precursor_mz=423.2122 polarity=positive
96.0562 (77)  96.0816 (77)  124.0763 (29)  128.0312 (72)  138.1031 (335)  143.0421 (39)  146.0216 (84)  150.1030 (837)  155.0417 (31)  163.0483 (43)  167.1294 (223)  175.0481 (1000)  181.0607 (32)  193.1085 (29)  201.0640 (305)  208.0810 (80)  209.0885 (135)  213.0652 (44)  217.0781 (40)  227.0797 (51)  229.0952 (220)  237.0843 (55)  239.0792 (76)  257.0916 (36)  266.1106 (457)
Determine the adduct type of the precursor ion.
[M+H]+
Neutral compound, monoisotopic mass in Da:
422.2042
Elemental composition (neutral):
C20H25F3N6O
What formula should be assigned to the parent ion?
C20H26F3N6O+
Loss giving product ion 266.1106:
C7H12FN3
What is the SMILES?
O=C(NCc1nnc2n1CCCCC2)C1CCN(c2ccc(C(F)(F)F)cn2)CC1
Instrument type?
Bruker timsTOF Pro 2
Energy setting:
60 eV
CCS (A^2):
192.4
